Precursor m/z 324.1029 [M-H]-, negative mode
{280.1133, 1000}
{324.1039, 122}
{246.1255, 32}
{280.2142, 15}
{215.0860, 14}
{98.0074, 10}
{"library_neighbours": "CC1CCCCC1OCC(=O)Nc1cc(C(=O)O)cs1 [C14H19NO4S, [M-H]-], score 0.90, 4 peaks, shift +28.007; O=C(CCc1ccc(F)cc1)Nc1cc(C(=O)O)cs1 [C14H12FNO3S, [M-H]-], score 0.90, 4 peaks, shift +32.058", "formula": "C14H19N3O4S", "fragments": "280.1133 C13H18N3O2S-", "rdbe": "7", "smiles": "CN(C)C(=O)N1CCC(C(=O)Nc2cc(C(=O)O)cs2)CC1", "name": "5-[1-(dimethylcarbamoyl)piperidine-4-amido]thiophene-3-carboxylic acid", "instrument": "Bruker timsTOF Pro 2", "collision_energy": "20 eV", "ccs": "182.3"}
